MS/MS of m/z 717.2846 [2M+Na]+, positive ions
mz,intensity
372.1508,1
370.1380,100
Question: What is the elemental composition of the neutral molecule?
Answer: C17H21N3O5
Question: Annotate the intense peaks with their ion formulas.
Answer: 370.1380 C17H21N3NaO5+
Question: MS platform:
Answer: Bruker timsTOF Pro 2
Question: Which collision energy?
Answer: 40 eV
Question: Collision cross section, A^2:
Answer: 248.5
